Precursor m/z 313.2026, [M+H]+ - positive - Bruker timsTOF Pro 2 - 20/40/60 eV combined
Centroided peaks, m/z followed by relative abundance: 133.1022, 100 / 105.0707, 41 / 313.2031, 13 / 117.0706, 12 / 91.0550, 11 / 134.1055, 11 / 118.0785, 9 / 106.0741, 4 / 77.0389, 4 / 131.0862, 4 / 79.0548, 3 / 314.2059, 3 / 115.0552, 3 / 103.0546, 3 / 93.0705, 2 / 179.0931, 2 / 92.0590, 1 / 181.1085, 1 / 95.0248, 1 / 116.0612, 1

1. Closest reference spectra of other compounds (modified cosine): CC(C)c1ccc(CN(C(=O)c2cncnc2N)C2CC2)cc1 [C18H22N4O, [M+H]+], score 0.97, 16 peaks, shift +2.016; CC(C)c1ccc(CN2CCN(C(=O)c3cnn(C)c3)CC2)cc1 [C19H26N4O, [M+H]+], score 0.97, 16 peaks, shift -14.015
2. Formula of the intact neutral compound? C18H24N4O
3. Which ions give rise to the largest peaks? 133.1022 C10H13+, 117.0706 C9H9+, 105.0707 C8H9+
4. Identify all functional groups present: amide; tertiary amine; benzene ring; piperazine; pyrazole
5. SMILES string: CC(C)c1ccc(CN2CCN(C(=O)c3cn[nH]c3)CC2)cc1
6. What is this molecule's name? 1-{[4-(propan-2-yl)phenyl]methyl}-4-(1H-pyrazole-4-carbonyl)piperazine
